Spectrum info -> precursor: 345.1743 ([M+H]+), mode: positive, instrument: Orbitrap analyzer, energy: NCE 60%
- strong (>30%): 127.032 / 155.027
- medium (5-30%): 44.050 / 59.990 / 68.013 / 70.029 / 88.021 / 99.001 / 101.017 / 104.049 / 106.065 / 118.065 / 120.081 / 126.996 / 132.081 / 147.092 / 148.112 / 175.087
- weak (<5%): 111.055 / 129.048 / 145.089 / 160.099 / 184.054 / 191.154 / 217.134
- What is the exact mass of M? 344.1671
- Proposed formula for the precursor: C18H25N4OS+
- Peak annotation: 175.087 C10H11N2O+, 155.027 C6H7N2OS+, 148.112 C10H14N+, 132.081 C9H10N+, 127.032 C5H7N2S+, 120.081 C8H10N+, 106.065 C7H8N+, 70.029 C3H4NO+
- Peak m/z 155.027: C6H7N2OS+
- Loss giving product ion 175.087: C8H14N2S
- Which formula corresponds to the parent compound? C18H24N4OS
- Degrees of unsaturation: 9
- Groups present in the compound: amide, aniline nitrogen, benzene ring, piperazine, thiazole
- Give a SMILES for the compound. CCNc1ncc(C(=O)N2CCN(c3ccccc3)CC2CC)s1
